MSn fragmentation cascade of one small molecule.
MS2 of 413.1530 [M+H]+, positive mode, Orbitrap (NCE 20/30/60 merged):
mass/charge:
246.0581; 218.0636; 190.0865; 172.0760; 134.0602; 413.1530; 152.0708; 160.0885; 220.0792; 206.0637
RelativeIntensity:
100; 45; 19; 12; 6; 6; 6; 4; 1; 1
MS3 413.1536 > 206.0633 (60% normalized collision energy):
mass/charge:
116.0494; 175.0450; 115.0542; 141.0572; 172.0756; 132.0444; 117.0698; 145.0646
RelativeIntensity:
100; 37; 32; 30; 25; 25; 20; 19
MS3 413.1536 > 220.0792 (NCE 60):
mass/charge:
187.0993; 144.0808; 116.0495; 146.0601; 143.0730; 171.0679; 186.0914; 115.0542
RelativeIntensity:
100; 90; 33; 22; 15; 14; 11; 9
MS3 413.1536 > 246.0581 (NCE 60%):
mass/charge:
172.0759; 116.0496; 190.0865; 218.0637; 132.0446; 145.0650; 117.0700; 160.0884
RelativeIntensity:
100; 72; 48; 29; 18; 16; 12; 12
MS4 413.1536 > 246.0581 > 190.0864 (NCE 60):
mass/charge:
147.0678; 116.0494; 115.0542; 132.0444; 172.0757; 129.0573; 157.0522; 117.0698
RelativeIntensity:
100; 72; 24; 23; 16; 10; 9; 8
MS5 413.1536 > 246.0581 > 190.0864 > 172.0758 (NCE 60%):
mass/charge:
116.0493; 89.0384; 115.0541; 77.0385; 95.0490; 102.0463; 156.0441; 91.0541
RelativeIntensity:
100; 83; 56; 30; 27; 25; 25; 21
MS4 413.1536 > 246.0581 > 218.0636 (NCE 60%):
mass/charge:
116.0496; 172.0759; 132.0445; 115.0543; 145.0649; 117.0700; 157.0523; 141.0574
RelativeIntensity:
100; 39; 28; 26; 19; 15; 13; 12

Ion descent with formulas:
C22H25N2O4S+ -(C11H13NO3)-> C11H12NOS+
C22H25N2O4S+ -(C10H11NO3)-> C12H14NOS+
C22H25N2O4S+ -(C9H13NO2)-> C13H12NO2S+ -(C2S)-> C11H12NO2+ -(H2O)-> C11H10NO+
C22H25N2O4S+ -(C9H13NO2)-> C13H12NO2S+ -(CO)-> C12H12NOS+
Which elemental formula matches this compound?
C22H24N2O4S
Annotation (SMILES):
CCOC(=O)c1c(C)[nH]c(C(=O)CSc2cc(C)c3ccc(OC)cc3n2)c1C
